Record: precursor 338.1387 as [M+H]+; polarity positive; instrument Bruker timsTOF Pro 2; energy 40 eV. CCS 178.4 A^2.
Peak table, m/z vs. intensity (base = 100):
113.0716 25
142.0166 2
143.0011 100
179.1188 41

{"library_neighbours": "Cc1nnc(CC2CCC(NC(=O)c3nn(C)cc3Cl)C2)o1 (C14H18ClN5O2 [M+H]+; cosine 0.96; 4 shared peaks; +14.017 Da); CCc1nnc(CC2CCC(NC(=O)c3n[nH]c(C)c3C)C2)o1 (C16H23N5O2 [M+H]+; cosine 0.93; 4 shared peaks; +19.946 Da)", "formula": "C15H20ClN5O2", "precursor_ion": "C15H21ClN5O2+", "smiles": "CCc1nnc(CC2CCC(NC(=O)c3nn(C)cc3Cl)C2)o1"}
